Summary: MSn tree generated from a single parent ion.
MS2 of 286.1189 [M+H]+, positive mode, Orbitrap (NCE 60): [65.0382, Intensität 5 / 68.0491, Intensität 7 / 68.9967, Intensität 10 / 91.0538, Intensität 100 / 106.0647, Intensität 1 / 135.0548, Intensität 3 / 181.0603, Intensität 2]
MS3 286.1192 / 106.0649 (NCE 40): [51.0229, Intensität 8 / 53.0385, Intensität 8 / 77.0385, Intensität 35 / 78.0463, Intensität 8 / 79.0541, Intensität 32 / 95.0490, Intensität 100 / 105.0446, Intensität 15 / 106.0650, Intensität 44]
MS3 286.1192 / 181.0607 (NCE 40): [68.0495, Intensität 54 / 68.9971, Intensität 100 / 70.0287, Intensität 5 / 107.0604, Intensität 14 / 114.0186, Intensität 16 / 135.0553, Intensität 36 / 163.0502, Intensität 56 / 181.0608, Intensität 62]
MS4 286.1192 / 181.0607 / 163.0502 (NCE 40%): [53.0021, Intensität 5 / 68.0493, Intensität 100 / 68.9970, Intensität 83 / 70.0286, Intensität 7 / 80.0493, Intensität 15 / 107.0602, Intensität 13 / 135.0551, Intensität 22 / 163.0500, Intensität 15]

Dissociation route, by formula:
C15H16N3O3+, minus C8H8N2O3 gives C7H8N+
formula	C15H15N3O3
smiles	O=C(NOCc1ccccc1)c1cnc(C2CC2)[nH]c1=O
